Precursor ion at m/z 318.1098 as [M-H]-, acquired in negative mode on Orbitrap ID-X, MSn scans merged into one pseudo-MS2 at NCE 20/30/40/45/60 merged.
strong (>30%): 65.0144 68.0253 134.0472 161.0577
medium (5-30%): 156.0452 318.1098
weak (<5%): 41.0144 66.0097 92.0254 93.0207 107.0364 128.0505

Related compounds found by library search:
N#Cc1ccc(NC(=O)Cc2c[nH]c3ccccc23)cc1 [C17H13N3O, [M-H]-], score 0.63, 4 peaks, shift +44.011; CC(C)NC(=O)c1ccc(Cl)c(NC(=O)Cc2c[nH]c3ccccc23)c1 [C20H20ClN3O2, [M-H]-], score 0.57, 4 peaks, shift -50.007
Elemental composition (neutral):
C16H13N7O
Compound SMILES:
O=C(Cn1ccc2ccccc21)Nc1cc(-n2cncn2)ncn1
